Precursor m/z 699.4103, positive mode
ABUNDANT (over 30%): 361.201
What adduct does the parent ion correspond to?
[2M+Na]+
Neutral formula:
C20H26N4O
Instrument:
Bruker timsTOF Pro 2
Which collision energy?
40 eV
Collision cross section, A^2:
276.0
